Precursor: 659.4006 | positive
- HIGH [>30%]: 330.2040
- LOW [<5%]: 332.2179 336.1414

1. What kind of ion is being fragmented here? [2M+H]+
2. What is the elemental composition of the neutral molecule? C16H23N7O
3. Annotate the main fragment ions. 330.2040 C16H24N7O+
4. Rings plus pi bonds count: 9
5. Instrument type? Bruker timsTOF Pro 2
6. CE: 20 eV
7. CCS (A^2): 251.8
